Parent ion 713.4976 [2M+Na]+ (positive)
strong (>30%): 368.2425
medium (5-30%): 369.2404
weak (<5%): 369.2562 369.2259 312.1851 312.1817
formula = C19H31N5O
precursor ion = C38H62N10NaO2+
fragments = 368.2425 C19H31N5NaO+, 312.1817 C17H22N5O+
groups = amide; secondary amine; piperidine
smiles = CC(C)(C)n1ncnc1CNC1CCN(C(=O)C2CC23CCC3)CC1
name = N-[(1-tert-butyl-1H-1,2,4-triazol-5-yl)methyl]-1-{spiro[2.3]hexane-1-carbonyl}piperidin-4-amine
instrument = Bruker timsTOF Pro 2
collision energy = 40 eV
ccs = 267.2
